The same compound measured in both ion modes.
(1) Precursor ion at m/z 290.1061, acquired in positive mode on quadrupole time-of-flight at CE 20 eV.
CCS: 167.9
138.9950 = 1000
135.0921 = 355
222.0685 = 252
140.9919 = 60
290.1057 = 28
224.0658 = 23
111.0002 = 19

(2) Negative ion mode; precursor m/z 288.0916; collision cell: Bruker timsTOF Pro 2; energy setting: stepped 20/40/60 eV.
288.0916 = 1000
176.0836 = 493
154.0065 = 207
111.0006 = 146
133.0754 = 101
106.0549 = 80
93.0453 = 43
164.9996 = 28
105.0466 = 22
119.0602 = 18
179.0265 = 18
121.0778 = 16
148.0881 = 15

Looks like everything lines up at 289.0988 from 290.1061 as [M+H]+, 289.0989 from 288.0916 as [M-H]- neutral.
What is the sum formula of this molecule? C15H16ClN3O
List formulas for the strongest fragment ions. from the [M+H]+ precursor, 222.0685 C12H13ClNO+; 138.9950 C7H4ClO+; 135.0921 C8H11N2+
What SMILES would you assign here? O=C(c1ccc(Cl)cc1)N1CCCCC1c1cn[nH]c1
